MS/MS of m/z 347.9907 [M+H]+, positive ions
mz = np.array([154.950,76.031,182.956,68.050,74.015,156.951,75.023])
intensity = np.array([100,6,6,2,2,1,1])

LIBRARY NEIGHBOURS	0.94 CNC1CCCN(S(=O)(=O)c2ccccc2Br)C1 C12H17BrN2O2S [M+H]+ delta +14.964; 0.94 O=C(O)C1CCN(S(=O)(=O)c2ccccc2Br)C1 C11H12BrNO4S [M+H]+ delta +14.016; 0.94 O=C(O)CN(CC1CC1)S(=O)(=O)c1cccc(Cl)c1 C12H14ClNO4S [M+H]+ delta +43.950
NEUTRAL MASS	346.9827
FORMULA	C12H14BrNO4S
FRAGMENTS	154.950 C6H4Br+, 76.031 C6H4+
SMILES	N(CC(=O)O)(CC1CC1)S(=O)(=O)c1ccc(Br)cc1
INSTRUMENT	Bruker timsTOF Pro 2
COLLISION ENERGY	60 eV
CCS	168.4
